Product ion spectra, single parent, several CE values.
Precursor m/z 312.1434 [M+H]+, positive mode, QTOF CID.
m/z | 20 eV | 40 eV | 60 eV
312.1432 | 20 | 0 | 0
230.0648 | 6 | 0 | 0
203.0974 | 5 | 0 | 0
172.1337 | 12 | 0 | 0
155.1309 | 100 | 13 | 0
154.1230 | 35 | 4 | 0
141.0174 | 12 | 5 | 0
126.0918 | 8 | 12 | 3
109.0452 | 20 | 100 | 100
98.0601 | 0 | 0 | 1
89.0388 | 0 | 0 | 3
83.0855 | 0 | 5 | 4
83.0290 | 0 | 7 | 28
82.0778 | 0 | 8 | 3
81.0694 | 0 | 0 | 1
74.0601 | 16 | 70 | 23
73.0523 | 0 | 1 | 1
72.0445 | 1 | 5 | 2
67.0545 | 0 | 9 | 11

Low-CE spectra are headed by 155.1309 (C9H17NO+); high-CE spectra are headed by 109.0452 (C7H6F+).
Molecular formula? C16H22FNO2S
SMILES: CC(C(=O)NC1CCCCC1)S(=O)Cc1cccc(F)c1
